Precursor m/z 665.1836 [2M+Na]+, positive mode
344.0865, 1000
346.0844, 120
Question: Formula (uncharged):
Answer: C15H19N3OS2
Question: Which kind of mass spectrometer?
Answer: Bruker timsTOF Pro 2
Question: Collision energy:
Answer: 20 eV
Question: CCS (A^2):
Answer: 245.5
